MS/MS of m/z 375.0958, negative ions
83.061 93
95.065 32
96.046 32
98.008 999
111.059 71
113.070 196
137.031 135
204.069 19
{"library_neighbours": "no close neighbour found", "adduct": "[M-H]-", "neutral_mass": "376.1028", "candidate_formulas": "C23H18FO2P (+0.6 ppm), C17H20N4O2S2 (+0.8 ppm), C20H19F2O3P (-2.4 ppm), C9H19ClF2N8O2S (+6.0 ppm), C20H13F5N2 (+8.5 ppm); 143 CHNOPSFCl formulas within 10 ppm", "formula": "C17H20N4O2S2", "fragments": "137.031 C7H7NS-, 113.070 C5H9N2O-, 98.008 C4H4NS-, 96.046 C5H6NO-, 83.061 C4H7N2-", "smiles": "Cc1csc(Sc2ccc(NC(=O)NC3CCCNC3=O)c(C)c2)n1", "instrument": "Bruker timsTOF Pro 2", "collision_energy": "60 eV", "ccs": "200.0"}
